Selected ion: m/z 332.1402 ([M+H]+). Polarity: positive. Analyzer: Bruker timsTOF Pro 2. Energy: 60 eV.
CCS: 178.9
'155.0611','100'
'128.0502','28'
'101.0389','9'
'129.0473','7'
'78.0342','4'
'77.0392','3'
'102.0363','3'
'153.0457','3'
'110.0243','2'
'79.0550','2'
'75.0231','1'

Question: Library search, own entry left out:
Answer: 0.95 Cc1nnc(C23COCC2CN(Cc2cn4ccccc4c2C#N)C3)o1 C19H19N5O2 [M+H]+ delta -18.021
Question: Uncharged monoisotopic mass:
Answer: 331.1321
Question: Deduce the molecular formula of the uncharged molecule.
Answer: C20H17N3O2
Question: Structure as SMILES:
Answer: C(c1cn2ccccc2c1C#N)N1C(=O)C2C3C=CC(CC3)C2C1=O
